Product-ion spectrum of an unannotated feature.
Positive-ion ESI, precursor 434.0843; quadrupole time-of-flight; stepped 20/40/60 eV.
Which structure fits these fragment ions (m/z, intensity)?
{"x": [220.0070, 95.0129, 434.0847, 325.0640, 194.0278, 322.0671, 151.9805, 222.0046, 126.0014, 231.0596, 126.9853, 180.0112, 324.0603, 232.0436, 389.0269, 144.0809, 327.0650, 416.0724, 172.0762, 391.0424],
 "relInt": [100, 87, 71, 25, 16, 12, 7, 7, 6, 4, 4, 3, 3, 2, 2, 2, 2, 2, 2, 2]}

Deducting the [M+H]+ adduct from the precursor gives 434.0843 - 1.0073 = 433.0770 Da.
Of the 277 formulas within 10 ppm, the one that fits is C19H19N3O5S2 (+0.9 ppm, RDBE 12).
Here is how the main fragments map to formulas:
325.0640 C17H13N2O3S+, loss of C2H7NO2S
322.0671 C14H16N3O2S2+, loss of C5H4O3
231.0596 C12H11N2OS+, loss of C7H9NO4S
220.0070 C10H6NO3S+, loss of C9H14N2O2S
194.0278 C9H8NO2S+, loss of C10H12N2O3S
151.9805 C6H2NO2S+, loss of C13H18N2O3S
126.0014 C5H4NOS+, loss of C14H16N2O4S
95.0129 C5H3O2+, loss of C14H17N3O3S2
These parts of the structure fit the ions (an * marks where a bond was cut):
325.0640 *c1ccc(C)c(NC(=O)c2ccc(NC(=O)c3ccco3)s2)c1
231.0596 *Nc1ccc(C(=O)Nc2cc(*)ccc2C)s1
220.0070 *C(=O)c1ccc(NC(=O)c2ccco2)s1
194.0278 *c1ccc(NC(=O)c2ccco2)s1
The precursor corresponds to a C19H19N3O5S2 species with structure Cc1ccc(S(=O)(=O)N(C)C)cc1NC(=O)c1ccc(NC(=O)c2ccco2)s1.
